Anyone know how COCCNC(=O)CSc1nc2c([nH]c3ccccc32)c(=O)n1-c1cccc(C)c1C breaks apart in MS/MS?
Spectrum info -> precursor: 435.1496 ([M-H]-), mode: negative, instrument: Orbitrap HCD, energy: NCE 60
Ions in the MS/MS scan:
57.975 51 CNS-
258.103 17 C17H12N3-
285.089 48
286.097 74
304.054 100 C17H10N3OS-
319.078 34
